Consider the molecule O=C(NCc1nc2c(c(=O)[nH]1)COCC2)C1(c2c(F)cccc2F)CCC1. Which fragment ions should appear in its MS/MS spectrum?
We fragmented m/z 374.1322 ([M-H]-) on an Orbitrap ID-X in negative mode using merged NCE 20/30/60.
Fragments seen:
354.1255[1.00] (C19H17FN3O3-)
326.0941[0.81] (C17H13FN3O3-)
296.0839[0.72] (C16H11FN3O2-)
324.1148[0.68] (C18H15FN3O2-)
162.0363[0.30] (C9H5FNO-)
374.1317[0.23] (C19H18F2N3O3-)
278.0737[0.22] (C16H9FN3O-)
276.0781[0.18] (C16H10N3O2-)
201.0472[0.17]
253.0785[0.13]
160.0518[0.12] (C8H6N3O-)
190.0619[0.11] (C9H8N3O2-)
41.9984[0.11] (CNO-)
268.0893[0.07] (C15H11FN3O-)
338.1332[0.06]
111.0250[0.05]
